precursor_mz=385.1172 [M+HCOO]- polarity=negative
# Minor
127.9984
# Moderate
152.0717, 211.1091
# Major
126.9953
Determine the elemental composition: C16H21ClN2O4. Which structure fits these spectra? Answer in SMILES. c1cccc(Cl)c1OCCC(=O)N1CCCC(O)(CC(N)=O)C1. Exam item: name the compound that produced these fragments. 2-{1-[3-(2-chlorophenoxy)propanoyl]-3-hydroxypiperidin-3-yl}acetamide. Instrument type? Bruker timsTOF Pro 2. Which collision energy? 20/40/60 eV combined. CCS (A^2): 185.9.
